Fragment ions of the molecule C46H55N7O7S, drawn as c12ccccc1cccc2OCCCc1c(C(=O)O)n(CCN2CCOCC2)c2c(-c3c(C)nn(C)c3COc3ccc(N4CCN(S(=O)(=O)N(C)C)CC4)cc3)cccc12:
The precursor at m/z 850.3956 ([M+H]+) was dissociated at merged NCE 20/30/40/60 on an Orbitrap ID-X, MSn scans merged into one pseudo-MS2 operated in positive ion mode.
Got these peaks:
Large: 100.0756,114.0913
Medium: 112.0756,56.0495,70.0650,264.1503,521.2926,236.1190,250.1346
Small: 238.1344,42.0339,183.0808
